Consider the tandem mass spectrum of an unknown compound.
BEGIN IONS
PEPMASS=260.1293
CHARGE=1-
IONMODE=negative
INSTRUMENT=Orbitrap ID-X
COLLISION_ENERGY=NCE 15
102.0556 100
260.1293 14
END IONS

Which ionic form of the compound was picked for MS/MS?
[M-H]-
What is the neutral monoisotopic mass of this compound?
261.1365
Precursor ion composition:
C15H18NO3-
Write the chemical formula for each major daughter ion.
102.0556 C4H8NO2-
What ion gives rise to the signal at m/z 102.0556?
C4H8NO2-
m/z 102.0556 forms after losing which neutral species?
C11H10O
Give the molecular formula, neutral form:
C15H19NO3
Compute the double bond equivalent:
7
Present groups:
carboxylic acid; amide; benzene ring
Structure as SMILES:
CCN(CC(=O)O)C(=O)Cc1ccc2c(c1)CCC2
